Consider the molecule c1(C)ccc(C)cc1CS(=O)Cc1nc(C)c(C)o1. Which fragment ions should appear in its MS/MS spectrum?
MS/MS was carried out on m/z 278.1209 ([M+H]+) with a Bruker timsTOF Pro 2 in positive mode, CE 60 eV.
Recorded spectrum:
tall (> 30 %): 91.055 [C7H7+] 104.062 [C8H8+] 119.086 [C9H11+]. medium (5–30 %): 77.039 [C6H5+] 79.054 93.070 [C7H9+] 103.055 [C8H7+] 110.061 [C6H8NO+] 111.068 [C6H9NO+] 115.055 117.070 [C9H9+]. short (≤ 5 %): 82.066 [C5H8N+] 102.047 [C8H6+].
